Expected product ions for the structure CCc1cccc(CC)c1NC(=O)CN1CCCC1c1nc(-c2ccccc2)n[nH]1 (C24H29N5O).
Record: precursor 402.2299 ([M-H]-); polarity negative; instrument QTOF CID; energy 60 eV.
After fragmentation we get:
moz:148.1129 y:49; moz:157.0646 y:24; moz:158.0725 y:43; moz:158.0978 y:20; moz:170.0719 y:48; moz:171.1054 y:19; moz:183.0800 y:22; moz:184.0885 y:100; moz:187.1241 y:45; moz:196.0882 y:25; moz:205.1350 y:32
Collision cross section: 201.6
